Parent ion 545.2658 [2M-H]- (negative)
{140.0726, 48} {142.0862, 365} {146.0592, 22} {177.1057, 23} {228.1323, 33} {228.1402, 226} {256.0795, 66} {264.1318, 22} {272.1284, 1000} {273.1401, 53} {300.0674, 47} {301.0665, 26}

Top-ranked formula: C16H19NO3. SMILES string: c1cccc2c1CC2C(=O)N1CC(C)C(C)(C(=O)O)C1. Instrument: Bruker timsTOF Pro 2. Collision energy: 40 eV. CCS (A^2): 246.5.
